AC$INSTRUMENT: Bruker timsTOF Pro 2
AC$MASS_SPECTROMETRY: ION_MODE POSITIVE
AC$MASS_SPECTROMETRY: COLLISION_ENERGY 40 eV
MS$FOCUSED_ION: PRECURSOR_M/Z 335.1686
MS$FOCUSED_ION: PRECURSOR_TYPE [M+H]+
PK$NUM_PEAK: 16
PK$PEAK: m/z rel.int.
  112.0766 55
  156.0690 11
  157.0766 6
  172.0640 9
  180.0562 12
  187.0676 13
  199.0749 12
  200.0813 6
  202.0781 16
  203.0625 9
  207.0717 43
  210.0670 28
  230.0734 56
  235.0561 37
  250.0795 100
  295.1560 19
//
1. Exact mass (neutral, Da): 334.1605
2. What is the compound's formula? C17H20F2N4O
3. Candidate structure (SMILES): c1(NC(=O)N2CCCCC2)cnn(-c2ccccc2C)c1C(F)F
4. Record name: N-[5-(difluoromethyl)-1-(2-methylphenyl)-1H-pyrazol-4-yl]piperidine-1-carboxamide
